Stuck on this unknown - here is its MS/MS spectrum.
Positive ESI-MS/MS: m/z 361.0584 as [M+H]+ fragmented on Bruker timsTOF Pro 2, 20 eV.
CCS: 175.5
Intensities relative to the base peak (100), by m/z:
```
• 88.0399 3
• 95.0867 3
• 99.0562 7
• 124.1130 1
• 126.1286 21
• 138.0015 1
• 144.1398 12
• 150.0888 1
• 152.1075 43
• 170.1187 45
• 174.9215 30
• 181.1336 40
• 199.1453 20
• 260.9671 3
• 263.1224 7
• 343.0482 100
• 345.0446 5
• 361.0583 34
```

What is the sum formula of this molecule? C14H21BrN2O2S. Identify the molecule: 3-[(5-bromothiophen-2-yl)methyl]-1-[(2-hydroxycyclohexyl)methyl]-1-methylurea. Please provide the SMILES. CN(CC1CCCCC1O)C(=O)NCc1ccc(Br)s1.
